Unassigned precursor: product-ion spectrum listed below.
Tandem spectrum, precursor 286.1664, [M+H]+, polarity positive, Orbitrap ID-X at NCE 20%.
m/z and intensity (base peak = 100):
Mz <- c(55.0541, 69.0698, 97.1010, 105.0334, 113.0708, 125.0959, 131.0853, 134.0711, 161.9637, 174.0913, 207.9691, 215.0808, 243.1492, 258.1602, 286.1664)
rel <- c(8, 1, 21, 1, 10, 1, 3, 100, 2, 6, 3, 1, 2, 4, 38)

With [M+H]+ as the ion type, we get M = 286.1664 - 1.0073 = 285.1591.
Even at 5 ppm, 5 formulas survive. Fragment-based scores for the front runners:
C7H21ClFN9 -0.4 ppm, 25%
C15H19N5O +0.6 ppm, 97%
C12H20FN5O2 -3.4 ppm, 93%
Chosen: C15H19N5O. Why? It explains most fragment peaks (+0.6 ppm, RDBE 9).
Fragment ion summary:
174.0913 C11H12NO+, loss of C4H8N4
97.1010 C7H13+, loss of C8H7N5O
55.0541 C4H7+, loss of C11H13N5O
Best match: 2-CYCLOHEXYL-N-[3-(1H-1,2,3,4-TETRAAZOL-1-YL)PHENYL]ACETAMIDE (C15H19N5O), SMILES O=C(CC1CCCCC1)Nc1cccc(-n2cnnn2)c1
